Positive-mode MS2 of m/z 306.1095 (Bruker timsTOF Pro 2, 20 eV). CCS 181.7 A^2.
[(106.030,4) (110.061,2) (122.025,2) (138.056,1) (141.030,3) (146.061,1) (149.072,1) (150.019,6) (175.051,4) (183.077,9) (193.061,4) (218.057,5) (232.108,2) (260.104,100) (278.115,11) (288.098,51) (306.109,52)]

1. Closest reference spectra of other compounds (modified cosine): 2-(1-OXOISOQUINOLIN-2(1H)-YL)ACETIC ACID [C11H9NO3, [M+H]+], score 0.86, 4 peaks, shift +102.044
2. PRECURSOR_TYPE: [M+H]+
3. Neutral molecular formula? C14H15N3O5
4. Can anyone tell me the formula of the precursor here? C14H16N3O5+
5. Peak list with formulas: 288.098 C14H14N3O4+; 278.115 C13H16N3O4+; 260.104 C13H14N3O3+; 218.057 C10H8N3O3+; 193.061 C9H9N2O3+; 183.077 C8H11N2O3+; 150.019 C7H4NO3+; 106.030 C6H4NO+
6. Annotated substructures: carboxylic acid; amide; imide; pyridine
7. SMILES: CC(C)N1C(=O)CC(NC(=O)c2ccc(C(=O)O)nc2)C1=O
